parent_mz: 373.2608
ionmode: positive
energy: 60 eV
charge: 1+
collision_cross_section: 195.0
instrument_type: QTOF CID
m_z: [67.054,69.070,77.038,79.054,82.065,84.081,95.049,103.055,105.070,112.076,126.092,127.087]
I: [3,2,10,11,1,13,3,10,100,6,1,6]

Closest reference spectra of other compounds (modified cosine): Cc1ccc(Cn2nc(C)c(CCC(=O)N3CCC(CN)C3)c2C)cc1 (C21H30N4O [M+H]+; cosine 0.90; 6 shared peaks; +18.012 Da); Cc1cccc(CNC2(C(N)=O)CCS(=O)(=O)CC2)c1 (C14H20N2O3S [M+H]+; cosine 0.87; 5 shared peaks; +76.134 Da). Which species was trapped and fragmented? [M+H]+. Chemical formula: C21H32N4O2. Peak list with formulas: 105.070 C8H9+; 103.055 C8H7+; 84.081 C5H10N+; 79.054 C6H7+; 77.038 C6H5+. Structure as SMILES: CNC(=O)C1CCCC1NC(=O)NC1CCN(C(C)c2ccccc2)CC1.
